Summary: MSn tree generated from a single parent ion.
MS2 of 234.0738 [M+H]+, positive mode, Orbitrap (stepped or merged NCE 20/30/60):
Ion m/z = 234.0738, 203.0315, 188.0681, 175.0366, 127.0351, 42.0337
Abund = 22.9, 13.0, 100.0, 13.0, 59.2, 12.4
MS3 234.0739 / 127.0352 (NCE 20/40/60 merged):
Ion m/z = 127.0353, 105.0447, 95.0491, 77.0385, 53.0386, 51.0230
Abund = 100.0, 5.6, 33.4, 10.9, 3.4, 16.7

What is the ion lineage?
C10H11F3NO2+, minus C3H6FNO2 gives C7H5F2+
From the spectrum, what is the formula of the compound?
C10H10F3NO2
Translate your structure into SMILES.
O=C(O)C(NC)c1ccc(C(F)(F)F)cc1
